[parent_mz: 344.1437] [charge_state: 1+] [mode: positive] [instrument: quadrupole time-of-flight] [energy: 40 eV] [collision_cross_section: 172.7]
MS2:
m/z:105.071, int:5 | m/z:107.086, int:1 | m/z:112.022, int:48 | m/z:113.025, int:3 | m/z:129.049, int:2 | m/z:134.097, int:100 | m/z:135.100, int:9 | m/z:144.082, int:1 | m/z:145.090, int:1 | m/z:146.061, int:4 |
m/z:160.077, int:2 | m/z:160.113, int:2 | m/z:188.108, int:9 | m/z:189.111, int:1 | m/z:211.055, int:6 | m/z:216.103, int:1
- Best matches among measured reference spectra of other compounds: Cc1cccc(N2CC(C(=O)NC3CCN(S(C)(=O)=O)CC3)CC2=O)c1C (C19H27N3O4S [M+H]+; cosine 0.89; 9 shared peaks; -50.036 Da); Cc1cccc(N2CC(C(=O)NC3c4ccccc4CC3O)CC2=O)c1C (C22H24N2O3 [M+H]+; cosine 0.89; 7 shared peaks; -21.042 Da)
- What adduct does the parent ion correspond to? [M+H]+
- Which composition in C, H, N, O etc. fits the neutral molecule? C18H21N3O2S
- Precursor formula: C18H22N3O2S+
- What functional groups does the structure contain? amide, lactam, benzene ring, thiazole
- What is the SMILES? Cc1csc(CNC(=O)C2CC(=O)N(c3cccc(C)c3C)C2)n1
